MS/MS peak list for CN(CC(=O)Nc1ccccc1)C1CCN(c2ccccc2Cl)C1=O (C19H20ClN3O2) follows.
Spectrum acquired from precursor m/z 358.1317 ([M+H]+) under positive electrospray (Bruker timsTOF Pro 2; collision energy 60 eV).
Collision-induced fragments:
138.011, 999 [C7H5ClN+]
130.066, 355 [C9H8N+]
111.000, 269 [C6H4Cl+]
72.081, 263 [C4H10N+]
140.026, 243 [C7H7ClN+]
131.073, 176 [C9H9N+]
194.037, 164 [C10H9ClNO+]
166.043, 145 [C9H9ClN+]
Ion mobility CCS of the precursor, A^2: 185.1
